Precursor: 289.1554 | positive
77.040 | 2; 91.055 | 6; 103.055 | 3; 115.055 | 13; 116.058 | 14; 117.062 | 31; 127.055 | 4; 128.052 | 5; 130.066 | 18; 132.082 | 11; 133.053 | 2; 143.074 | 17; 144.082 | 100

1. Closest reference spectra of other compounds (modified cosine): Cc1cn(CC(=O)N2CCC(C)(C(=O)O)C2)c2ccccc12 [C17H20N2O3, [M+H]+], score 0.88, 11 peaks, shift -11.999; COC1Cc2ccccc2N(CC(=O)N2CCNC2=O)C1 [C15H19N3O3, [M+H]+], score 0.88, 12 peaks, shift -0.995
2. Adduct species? [M+H]+
3. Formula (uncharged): C16H20N2O3
4. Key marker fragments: 91.055 = benzyl/tropylium; 77.040 = phenyl
5. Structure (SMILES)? COC(=O)C1CCN(CC(=O)NC2CC2)c2ccccc21
6. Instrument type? Bruker timsTOF Pro 2
7. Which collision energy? 60 eV
8. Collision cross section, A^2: 168.2
